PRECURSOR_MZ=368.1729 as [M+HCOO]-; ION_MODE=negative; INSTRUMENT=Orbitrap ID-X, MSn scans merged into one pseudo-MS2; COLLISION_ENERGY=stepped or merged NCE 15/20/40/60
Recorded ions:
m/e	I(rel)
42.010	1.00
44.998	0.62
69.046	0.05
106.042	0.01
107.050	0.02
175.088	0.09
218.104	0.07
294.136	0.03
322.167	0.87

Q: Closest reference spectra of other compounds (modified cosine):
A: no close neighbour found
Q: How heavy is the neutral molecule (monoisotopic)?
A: 323.1746
Q: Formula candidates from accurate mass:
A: C18H21N5O (+0.3 ppm), C15H30FNOS2 (-1.8 ppm), C17H25NO5 (+4.4 ppm), C16H26N3O2P (-4.8 ppm); 11 CHNOPSFCl formulas within 5 ppm
Q: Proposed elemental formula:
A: C18H21N5O
Q: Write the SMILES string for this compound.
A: CCn1nnnc1NCc1cccc(OCc2ccc(C)cc2)c1
